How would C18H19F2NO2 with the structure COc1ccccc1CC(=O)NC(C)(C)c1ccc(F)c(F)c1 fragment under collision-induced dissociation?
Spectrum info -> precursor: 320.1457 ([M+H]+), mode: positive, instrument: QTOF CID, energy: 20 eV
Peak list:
{"ions": [[121.0651,999,"C8H9O+"],[166.0867,445,"C9H12NO2+"],[149.0601,142,"C9H9O2+"],[155.0672,134,"C9H9F2+"]]}
Ion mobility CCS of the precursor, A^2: 172.9
